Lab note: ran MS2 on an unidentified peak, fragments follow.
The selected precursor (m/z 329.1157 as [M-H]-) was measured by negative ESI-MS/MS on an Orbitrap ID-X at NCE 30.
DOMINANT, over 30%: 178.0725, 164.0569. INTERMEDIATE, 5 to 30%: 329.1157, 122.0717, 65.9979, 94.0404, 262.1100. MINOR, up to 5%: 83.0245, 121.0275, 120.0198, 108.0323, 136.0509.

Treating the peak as [M-H]- leaves a neutral of 329.1157 + 1.0073 = 330.1230 Da.
My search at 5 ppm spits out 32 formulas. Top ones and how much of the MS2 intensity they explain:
C18H14N6O +0.2 ppm, 97%
C10H16ClFN10 -0.7 ppm, 91%
C15H23FN2OS2 -1.8 ppm, 86%
C10H18N8O3S +2.2 ppm, 97%
C15H15FN6O2 -3.3 ppm, 100%
Fragment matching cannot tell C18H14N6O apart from C15H15FN6O2; the correct formula is C15H15FN6O2 (-3.3 ppm, RDBE 11).
Annotated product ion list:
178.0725 C7H8N5O-, loss of C8H6FNO
164.0569 C6H6N5O-, loss of C9H8FNO
Result: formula C15H15FN6O2, SMILES CCn1nnc2c(=O)n(CC(=O)NCc3ccc(F)cc3)cnc21
